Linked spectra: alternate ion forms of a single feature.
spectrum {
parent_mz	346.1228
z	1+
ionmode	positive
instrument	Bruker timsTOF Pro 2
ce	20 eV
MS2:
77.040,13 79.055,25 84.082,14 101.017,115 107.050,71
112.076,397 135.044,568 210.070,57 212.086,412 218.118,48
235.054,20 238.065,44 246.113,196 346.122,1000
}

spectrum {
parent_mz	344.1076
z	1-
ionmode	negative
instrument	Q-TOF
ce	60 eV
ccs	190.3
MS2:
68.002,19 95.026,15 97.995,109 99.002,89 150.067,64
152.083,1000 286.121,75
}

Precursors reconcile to 345.1155 from 346.1228 as [M+H]+, 345.1149 from 344.1076 as [M-H]-.
Formula	C17H19N3O3S
Fragments	from the [M+H]+ precursor, 246.113 C14H16NO3+; 212.086 C9H14N3OS+; 135.044 C8H7O2+; 112.076 C6H10NO+; 101.017 C3H5N2S+
Smiles	O=C(Nc1nccs1)C1CCN(C(=O)C2CC2c2ccco2)CC1
